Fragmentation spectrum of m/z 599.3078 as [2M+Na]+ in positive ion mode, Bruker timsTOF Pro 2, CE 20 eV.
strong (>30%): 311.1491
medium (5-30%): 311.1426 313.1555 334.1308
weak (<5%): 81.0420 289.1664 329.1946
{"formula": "C15H20N4O2", "groups": "amide, pyridine, pyrimidine", "name": "N,N-diethyl-2-[methyl({4-oxo-4H-pyrido[1,2-a]pyrimidin-2-yl})amino]acetamide", "smiles": "CCN(CC)C(=O)CN(C)c1cc(=O)n2ccccc2n1"}
